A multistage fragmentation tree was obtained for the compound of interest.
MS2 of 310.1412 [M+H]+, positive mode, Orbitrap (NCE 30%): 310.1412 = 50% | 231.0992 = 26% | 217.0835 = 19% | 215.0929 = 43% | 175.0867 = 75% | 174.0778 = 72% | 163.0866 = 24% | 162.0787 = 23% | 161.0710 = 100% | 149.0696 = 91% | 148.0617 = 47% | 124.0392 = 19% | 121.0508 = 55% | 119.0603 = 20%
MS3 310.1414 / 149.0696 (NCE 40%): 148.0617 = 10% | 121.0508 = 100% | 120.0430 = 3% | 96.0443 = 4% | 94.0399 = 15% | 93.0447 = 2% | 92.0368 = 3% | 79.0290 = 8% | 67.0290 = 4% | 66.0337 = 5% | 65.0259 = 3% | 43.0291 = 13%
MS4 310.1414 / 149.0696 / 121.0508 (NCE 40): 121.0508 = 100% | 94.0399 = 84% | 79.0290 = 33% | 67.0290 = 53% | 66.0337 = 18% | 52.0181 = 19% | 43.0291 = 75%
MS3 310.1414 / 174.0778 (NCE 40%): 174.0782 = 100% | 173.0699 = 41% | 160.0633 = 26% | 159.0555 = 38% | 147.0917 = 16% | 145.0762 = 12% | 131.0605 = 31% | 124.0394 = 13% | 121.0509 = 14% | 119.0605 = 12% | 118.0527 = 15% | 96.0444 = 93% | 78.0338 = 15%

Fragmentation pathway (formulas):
C15H16N7O+, minus C9H9N2O gives C6H7N5+, minus CH2N gives C5H5N4+
C15H16N7O+, minus C7H8N2O gives C8H8N5+
{"formula": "C15H15N7O", "smiles": "CN(C(=O)c1ccccn1)C1CN(c2ccc3nncn3n2)C1"}
